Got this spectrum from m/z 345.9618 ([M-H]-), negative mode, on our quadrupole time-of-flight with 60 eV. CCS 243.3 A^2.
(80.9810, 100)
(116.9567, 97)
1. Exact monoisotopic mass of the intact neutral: 346.9689
2. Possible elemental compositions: C12H10ClNO5S2 (+0.5 ppm), C12H4F3NO6S (-6.0 ppm), C9H5F4NO7S (-9.2 ppm); 89 CHNOPSFCl formulas within 10 ppm
3. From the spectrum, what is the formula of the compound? C12H10ClNO5S2
4. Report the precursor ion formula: C12H9ClNO5S2-
5. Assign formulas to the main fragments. 116.9567 C4H2ClS-; 80.9810 C4HS-
6. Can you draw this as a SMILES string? O=C(O)C(NS(=O)(=O)c1ccc(Cl)s1)c1ccc(O)cc1
